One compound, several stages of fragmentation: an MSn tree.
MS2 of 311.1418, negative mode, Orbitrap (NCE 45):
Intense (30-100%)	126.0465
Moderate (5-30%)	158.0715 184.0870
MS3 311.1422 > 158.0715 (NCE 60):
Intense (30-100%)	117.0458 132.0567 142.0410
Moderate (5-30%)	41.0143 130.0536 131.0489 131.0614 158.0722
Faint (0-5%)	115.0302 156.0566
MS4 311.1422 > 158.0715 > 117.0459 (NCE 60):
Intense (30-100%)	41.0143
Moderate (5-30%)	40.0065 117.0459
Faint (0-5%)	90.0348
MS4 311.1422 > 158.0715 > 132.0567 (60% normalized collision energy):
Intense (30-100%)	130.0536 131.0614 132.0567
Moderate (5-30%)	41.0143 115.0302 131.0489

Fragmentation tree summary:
C16H16FN6- -(C7H8FN3)-> C9H8N3- -(C2H3N)-> C7H5N2-
C16H16FN6- -(C7H8FN3)-> C9H8N3- -(C2H2)-> C7H6N3-
{"adduct": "[M-H]-", "formula": "C16H17FN6", "smiles": "Cc1ncnc(N2CCN(c3nc4ccccc4[nH]3)CC2)c1F"}
